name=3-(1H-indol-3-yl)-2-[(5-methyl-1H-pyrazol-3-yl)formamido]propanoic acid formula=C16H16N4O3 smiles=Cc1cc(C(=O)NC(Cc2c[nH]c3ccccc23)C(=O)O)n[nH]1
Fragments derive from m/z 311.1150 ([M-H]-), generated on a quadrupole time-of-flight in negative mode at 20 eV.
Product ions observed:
<mz_values>81.0460 116.0504 124.0518 138.0676 150.0669 182.0570 185.0717 267.1261 311.1160</mz_values>
<intensity_values>8 8 50 51 8 64 3 90 100</intensity_values>
<assignment>"C4H5N2-" "C8H6N-" "C5H6N3O-" "C6H8N3O-" "C7H8N3O-" "C7H8N3O3-" "C11H9N2O-" "C15H15N4O-" "C16H15N4O3-"</assignment>
CCS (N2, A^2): 176.2
